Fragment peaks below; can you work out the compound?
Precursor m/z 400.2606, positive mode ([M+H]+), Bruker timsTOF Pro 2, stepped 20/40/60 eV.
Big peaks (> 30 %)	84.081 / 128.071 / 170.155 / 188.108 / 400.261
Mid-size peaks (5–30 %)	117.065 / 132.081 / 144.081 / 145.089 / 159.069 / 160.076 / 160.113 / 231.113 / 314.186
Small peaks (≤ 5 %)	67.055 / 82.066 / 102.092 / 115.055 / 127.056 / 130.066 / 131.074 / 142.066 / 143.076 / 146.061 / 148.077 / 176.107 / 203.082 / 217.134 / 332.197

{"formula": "C23H33N3O3", "smiles": "c12cccc(OCC)c1c(CCNC(=O)N1CCC(OC3CCCC3)CC1)c[nH]2"}
